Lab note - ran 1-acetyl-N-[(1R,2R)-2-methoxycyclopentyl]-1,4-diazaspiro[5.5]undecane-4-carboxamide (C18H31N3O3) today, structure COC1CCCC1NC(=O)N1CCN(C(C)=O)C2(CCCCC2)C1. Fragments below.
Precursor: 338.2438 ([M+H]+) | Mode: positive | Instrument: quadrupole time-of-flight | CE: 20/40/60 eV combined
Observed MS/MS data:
+++ 30-100%: 86.0606, 197.1655, 338.2443
++ 5-30%: 95.0858, 103.0869, 112.1124
